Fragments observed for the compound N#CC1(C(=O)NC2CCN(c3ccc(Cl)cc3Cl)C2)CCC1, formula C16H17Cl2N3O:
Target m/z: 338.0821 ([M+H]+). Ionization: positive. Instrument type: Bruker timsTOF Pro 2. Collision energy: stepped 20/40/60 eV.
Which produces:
strong (>30%): 338.083 [C16H18Cl2N3O+] 214.019 [C10H10Cl2N+] 171.972 [C7H4Cl2N+]
medium (5-30%): 173.987 [C7H6Cl2N+] 144.961 [C6H3Cl2+] 310.051 [C14H14Cl2N3O+] 151.019 164.026 [C9H7ClN+] 178.042 [C10H9ClN+] 179.049 212.003 [C10H8Cl2N+]
weak (<5%): 111.000 [C6H4Cl+] 185.987 [C8H6Cl2N+] 108.984 [C6H2Cl+] 138.011 [C7H5ClN+] 144.081 [C10H10N+] 80.050 [C5H6N+] 135.995 [C7H3ClN+]
CCS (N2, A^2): 180.4
